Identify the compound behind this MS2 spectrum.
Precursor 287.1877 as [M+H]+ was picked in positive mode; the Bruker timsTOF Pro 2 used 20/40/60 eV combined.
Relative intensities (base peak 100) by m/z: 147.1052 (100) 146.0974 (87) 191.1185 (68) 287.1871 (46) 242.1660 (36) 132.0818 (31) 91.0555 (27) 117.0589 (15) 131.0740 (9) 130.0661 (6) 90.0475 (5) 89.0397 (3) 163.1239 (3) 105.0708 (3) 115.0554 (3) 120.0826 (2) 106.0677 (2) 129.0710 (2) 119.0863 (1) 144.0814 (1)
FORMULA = C16H22N4O
SMILES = CCC(Nc1cccc(Cn2nc(C)cc2C)c1)C(N)=O
